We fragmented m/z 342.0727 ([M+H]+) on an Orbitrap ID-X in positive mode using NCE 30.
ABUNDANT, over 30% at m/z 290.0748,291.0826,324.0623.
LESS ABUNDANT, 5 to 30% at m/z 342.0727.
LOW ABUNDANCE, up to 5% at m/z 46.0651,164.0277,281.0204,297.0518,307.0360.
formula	C17H15N3OS2
smiles	CC(O)(CNc1nc2cnccc2s1)c1cc2ccccc2s1
